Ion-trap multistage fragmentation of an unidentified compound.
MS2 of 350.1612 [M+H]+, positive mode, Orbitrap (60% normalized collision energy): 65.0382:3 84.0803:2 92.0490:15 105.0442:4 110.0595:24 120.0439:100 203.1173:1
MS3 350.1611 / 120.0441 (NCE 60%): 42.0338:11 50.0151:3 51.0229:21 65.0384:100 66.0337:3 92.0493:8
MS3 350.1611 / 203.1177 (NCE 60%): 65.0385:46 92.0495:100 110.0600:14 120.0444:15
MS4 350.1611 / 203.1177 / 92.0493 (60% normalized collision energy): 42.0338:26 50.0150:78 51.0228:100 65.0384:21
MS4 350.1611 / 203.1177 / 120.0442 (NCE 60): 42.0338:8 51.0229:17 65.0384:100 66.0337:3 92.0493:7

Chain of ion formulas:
C19H20N5O2+, minus C12H14N4O gives C7H6NO+
C19H20N5O2+, minus C7H5N3O gives C12H15N2O+, minus C6H9NO gives C6H6N+
C19H20N5O2+, minus C7H5N3O gives C12H15N2O+, minus C5H9N gives C7H6NO+
{"formula": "C19H19N5O2", "smiles": "Cc1ccc(C(=O)N2CCCCC2c2nc(-c3cccnc3)no2)cn1"}
